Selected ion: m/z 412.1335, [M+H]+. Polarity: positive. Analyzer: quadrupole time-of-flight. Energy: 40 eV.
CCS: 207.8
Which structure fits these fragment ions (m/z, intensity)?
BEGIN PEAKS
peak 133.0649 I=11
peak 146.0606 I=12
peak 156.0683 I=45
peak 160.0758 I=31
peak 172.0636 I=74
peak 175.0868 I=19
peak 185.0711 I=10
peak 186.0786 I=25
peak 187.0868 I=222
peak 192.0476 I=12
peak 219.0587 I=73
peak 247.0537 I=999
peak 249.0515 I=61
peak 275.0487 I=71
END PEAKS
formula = C21H21N3O4S
rdbe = 13
groups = amide, methoxy, thioether, benzene ring
smiles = CCOc1ccc(NC(=O)CSc2nccn(-c3ccc(OC)cc3)c2=O)cc1
